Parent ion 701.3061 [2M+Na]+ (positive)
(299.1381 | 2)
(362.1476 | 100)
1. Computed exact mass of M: 339.1583
2. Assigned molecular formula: C19H21N3O3
3. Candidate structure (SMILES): CC(NC(=O)c1ccc2[nH]c(=O)n(C)c2c1)C(O)Cc1ccccc1
4. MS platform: Bruker timsTOF Pro 2
5. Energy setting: stepped 20/40/60 eV
6. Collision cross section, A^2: 259.4
